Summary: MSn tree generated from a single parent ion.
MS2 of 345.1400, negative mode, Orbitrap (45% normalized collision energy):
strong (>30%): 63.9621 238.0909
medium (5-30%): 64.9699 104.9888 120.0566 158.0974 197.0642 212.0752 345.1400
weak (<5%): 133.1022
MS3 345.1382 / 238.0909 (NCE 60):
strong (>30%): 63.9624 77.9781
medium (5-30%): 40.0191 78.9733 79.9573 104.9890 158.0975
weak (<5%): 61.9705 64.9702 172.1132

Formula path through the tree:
C17H21N4O2S-, minus C5H5N3 gives C12H16NO2S-
Selected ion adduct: [M-H]-. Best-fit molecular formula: C17H22N4O2S. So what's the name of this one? 2,3,5,6-tetramethyl-N-[1-(pyrazin-2-yl)azetidin-3-yl]benzene-1-sulfonamide. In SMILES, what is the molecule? Cc1cc(C)c(C)c(S(=O)(=O)NC2CN(c3cnccn3)C2)c1C.
